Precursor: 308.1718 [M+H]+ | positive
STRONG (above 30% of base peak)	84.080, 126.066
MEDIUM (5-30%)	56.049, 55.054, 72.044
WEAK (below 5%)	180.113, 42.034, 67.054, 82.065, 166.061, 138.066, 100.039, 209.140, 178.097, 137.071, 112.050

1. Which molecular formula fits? C14H21N5O3
2. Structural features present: amide; methoxy; piperidine
3. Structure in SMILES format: COc1nccnc1NC1CCN(C(=O)CNC(C)=O)CC1
4. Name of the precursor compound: N-(2-{4-[(3-METHOXYPYRAZIN-2-YL)AMINO]PIPERIDIN-1-YL}-2-OXOETHYL)ACETAMIDE
5. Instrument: Orbitrap ID-X
6. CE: 60% (normalized)
